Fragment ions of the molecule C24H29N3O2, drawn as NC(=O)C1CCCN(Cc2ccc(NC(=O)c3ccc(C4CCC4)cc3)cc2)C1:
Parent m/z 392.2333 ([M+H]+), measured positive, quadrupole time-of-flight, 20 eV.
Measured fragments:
strong (>30%): 264.139 [C18H18NO+] 392.234 [C24H30N3O2+]
medium (5-30%): 129.103 [C6H13N2O+] 159.081 [C11H11O+]
CCS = 214.0
